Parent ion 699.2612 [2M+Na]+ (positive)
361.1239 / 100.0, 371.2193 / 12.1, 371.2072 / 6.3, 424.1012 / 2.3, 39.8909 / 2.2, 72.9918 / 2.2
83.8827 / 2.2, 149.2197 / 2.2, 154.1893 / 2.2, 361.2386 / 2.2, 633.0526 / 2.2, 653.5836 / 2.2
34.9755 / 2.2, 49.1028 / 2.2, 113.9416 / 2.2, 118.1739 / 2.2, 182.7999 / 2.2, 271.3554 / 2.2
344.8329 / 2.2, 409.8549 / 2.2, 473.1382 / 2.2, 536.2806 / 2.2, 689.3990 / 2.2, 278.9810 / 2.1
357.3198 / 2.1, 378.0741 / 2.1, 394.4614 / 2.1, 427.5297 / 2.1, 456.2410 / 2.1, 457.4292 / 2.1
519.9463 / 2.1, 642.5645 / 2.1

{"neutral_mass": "338.1354", "formula": "C16H17F3N4O", "smiles": "NC1CCN(C(=O)c2cccc(-n3nccc3C(F)(F)F)c2)CC1", "name": "1-{3-[5-(trifluoromethyl)-1H-pyrazol-1-yl]benzoyl}piperidin-4-amine", "instrument": "Bruker timsTOF Pro 2", "collision_energy": "20/40/60 eV combined", "ccs": "251.0"}
